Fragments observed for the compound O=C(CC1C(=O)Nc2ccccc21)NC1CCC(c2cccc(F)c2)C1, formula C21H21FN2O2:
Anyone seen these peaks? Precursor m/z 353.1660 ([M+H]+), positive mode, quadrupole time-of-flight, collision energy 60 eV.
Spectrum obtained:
strong (>30%): 109.0452 128.0500 146.0605
medium (5-30%): 118.0653 132.0448
weak (<5%): 77.0388 91.0546 101.0392 104.0498
CCS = 181.3
